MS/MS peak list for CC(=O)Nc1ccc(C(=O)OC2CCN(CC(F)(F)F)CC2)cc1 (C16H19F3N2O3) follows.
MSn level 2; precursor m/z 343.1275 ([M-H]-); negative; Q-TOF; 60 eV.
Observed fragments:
92.050 84
118.031 100
118.039 45
133.054 76
135.031 22
CCS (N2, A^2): 201.4
